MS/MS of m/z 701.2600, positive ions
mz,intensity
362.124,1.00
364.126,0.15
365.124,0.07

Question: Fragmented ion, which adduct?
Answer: [2M+Na]+
Question: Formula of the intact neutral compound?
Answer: C16H22ClN3O3
Question: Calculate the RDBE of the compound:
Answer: 7
Question: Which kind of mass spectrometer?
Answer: Bruker timsTOF Pro 2
Question: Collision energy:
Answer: 60 eV
Question: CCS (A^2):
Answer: 260.1
